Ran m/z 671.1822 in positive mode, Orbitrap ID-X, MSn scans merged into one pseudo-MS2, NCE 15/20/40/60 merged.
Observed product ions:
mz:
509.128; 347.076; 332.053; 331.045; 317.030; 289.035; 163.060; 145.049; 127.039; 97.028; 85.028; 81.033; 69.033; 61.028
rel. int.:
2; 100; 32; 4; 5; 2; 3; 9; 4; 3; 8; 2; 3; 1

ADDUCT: [M+H]+
NEUTRAL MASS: 670.1745
FORMULA: C29H34O18
CLASS: Flavonoid glycosides
NP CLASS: Shikimates and Phenylpropanoids / Flavonoids
GROUPS: phenol; alcohol; methoxy; glycoside; benzene ring
SMILES: COc1cc(-c2oc3cc(O)c(OC)c(O)c3c(=O)c2OC2OC(COC3OC(CO)C(O)C(O)C3O)C(O)C(O)C2O)ccc1O
NAME: Spinacetin 3-gentiobioside
